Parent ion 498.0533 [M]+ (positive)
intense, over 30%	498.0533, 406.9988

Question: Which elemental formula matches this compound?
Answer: C24H21ClN3OS3+
Question: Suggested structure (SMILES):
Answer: CCn1c(=Cc2scc[n+]2Cc2ccccc2)sc(=C2Sc3cc(Cl)ccc3N2C)c1=O
Question: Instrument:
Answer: Orbitrap ID-X
Question: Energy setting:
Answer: 20% (normalized)
